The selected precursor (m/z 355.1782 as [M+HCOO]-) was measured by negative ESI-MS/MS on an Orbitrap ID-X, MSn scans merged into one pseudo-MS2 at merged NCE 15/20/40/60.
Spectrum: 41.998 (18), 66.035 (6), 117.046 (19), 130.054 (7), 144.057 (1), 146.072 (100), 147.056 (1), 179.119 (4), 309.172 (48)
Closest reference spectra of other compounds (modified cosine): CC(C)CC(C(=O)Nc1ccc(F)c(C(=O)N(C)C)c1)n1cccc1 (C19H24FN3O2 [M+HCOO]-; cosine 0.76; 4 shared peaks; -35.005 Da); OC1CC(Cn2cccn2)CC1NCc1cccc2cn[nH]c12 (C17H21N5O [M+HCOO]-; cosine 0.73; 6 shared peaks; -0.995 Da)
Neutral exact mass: 310.1794
Formula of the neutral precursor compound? C18H22N4O
Top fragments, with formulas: 309.172 C18H21N4O-; 146.072 C8H8N3-; 117.046 C7H5N2-
Losses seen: CH2O2 (formic acid from the adduct) to 309.172
Identify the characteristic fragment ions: 41.998 = cyanate
Hydrogen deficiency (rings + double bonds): 10
Please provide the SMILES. c1ccn(C(CC(C)C)C(=O)NCc2nc3ccccc3[nH]2)c1
